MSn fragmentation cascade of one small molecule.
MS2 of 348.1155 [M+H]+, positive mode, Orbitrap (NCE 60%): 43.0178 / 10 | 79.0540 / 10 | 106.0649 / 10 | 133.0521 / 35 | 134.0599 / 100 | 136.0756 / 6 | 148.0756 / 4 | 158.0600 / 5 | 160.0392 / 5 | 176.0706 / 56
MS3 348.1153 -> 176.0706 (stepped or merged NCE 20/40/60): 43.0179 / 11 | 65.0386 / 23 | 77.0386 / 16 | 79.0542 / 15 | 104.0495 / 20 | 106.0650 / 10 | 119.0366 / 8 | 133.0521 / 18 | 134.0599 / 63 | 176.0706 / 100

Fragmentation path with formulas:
C17H16F2N3O3+ -(C7H6F2N2O)-> C10H10NO2+
Question: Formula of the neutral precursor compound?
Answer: C17H15F2N3O3
Question: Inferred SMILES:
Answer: Cc1noc(C)c1-c1ccc(CNC(=O)Nc2c(F)cccc2F)o1
